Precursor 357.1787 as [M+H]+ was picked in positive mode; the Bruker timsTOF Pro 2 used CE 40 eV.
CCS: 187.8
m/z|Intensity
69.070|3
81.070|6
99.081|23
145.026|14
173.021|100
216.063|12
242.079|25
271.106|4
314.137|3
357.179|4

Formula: C18H23F3N2O2
Fragments: 271.106 C13H14F3N2O+; 242.079 C12H11F3NO+; 216.063 C10H9F3NO+; 173.021 C8H4F3O+; 145.026 C7H4F3+; 99.081 C6H11O+; 81.070 C6H9+; 69.070 C5H9+
Smiles: O=C(c1ccc(C(F)(F)F)cc1)N1CCN(CC2CCOCC2)CC1
